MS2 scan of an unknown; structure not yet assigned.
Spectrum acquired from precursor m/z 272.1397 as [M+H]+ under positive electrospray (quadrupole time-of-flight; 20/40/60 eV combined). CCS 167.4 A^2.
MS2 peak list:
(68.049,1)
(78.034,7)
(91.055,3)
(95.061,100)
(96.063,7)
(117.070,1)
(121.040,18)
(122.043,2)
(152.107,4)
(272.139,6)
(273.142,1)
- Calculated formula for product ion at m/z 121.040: C6H5N2O+
- Key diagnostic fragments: 91.055 = benzyl/tropylium
- Formula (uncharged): C15H17N3O2
- In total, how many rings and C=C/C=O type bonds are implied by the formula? 9
- Output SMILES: O=C(Nc1ccncc1)NC(CO)Cc1ccccc1
